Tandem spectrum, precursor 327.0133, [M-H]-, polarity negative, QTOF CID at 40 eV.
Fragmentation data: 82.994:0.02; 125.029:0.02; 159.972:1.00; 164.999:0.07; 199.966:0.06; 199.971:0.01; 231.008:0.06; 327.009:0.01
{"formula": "C14H14Cl2N2OS", "groups": "amide, tertiary amine, benzene ring, thiophene, aryl chloride", "smiles": "CN(CC(=O)Nc1cc(Cl)cc(Cl)c1)Cc1cccs1", "name": "N-(3,5-dichlorophenyl)-2-{methyl[(thiophen-2-yl)methyl]amino}acetamide"}
